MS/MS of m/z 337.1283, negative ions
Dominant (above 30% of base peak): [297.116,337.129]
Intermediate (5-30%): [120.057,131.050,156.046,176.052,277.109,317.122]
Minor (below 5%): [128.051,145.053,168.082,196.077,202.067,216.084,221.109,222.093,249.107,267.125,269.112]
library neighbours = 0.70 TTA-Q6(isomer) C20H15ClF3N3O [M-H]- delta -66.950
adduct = [M-H]-
neutral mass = 338.1354
candidate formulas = C16H17F3N4O (+0.4 ppm), C15H28Cl2N2S (+1.6 ppm), C18H21ClF2N2 (-1.6 ppm), C9H22F3N4O4P (+7.4 ppm); 59 CHNOPSFCl formulas within 10 ppm
formula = C16H17F3N4O
precursor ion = C16H16F3N4O-
fragments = 317.122 C16H15F2N4O-, 297.116 C16H14FN4O-, 277.109 C16H13N4O-, 216.084 C13H11FNO-, 176.052 C10H7FNO-, 131.050 C9H7O-, 120.057 C6H6N3-
groups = amide, benzene ring, trifluoromethyl
smiles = Cc1cccc(C(NC(=O)C2CCc3[nH]nnc3C2)C(F)(F)F)c1
instrument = Bruker timsTOF Pro 2
collision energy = 20/40/60 eV combined
ccs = 171.0
